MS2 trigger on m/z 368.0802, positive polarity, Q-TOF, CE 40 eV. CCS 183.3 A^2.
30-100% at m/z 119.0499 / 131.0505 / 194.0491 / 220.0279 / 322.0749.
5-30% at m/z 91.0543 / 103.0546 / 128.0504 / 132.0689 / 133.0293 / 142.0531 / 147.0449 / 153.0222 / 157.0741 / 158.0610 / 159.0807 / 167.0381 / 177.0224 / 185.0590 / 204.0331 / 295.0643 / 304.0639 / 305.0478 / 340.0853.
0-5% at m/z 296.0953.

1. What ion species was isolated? [M+H]+
2. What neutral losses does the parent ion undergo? CH2O2 (formic acid (or H2O + CO)) to 322.0749
3. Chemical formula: C19H14ClN3O3
4. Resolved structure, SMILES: O=C1OC(C(=O)Nc2ccnn2-c2ccc(Cl)cc2)Cc2ccccc21
